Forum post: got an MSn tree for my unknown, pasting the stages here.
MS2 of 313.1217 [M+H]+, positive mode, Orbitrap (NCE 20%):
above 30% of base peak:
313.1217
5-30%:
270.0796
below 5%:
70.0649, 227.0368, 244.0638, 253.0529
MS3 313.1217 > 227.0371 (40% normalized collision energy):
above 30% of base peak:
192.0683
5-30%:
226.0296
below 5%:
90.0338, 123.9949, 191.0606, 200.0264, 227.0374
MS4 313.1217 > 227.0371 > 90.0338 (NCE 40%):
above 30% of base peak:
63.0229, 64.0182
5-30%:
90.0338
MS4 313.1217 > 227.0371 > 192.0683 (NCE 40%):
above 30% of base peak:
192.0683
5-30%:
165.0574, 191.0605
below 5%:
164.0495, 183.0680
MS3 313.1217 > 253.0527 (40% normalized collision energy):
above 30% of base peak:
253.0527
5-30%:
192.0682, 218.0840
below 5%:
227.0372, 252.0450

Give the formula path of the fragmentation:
C17H18ClN4+ -(C4H10N2)-> C13H8ClN2+ -(C7H4ClN)-> C6H4N+
C17H18ClN4+ -(C4H10N2)-> C13H8ClN2+ -(Cl)-> C13H8N2+
C17H18ClN4+ -(C2H8N2)-> C15H10ClN2+
Chemical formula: C17H17ClN4
Q: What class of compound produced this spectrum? Benzodiazepines / Dibenzodiazepines
Any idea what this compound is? N-Desmethylclozapine
In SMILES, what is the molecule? Clc1ccc2c(c1)N=C(N1CCNCC1)c1ccccc1N2
